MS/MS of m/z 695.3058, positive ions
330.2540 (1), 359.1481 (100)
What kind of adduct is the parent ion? [2M+Na]+. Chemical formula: C19H20N4O2. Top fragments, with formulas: 359.1481 C19H20N4NaO2+. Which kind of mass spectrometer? Bruker timsTOF Pro 2. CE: 40 eV. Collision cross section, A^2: 257.5.
